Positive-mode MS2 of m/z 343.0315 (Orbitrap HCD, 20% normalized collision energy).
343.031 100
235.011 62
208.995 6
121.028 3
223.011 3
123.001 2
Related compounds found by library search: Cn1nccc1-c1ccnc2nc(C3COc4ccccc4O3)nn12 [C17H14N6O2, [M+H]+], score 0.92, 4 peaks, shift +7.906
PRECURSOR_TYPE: [M+H]+
Candidate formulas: C15H10N4O2S2 (-0.9 ppm), C16H16Cl2O2S (-1.7 ppm), C11H10ClF3N2O5 (+3.5 ppm), C11H19Cl2F3S2 (-4.4 ppm); 72 CHNOPSFCl formulas within 5 ppm
What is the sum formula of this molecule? C15H10N4O2S2
Propose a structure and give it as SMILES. c1csc(-c2nn3c(C4COc5ccccc5O4)nnc3s2)c1
